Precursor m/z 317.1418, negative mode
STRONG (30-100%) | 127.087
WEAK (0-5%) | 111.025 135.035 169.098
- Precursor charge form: [M-H]-
- Formulas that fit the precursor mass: C16H19FN4O2 (-0.4 ppm), C15H24ClFN2O2 (-6.2 ppm), C14H18F4N4 (+7.3 ppm); 38 CHNOPSFCl formulas within 10 ppm
- What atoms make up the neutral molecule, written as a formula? C16H19FN4O2
- What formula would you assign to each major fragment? 135.035 C7H4FN2-, 127.087 C6H11N2O-
- Equivalents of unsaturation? 9
- Propose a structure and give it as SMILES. CC(=O)N1CCN(C(=O)CCNc2cccc(F)c2C#N)CC1
- Instrument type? Bruker timsTOF Pro 2
- Collision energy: 40 eV
- Collision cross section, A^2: 185.8
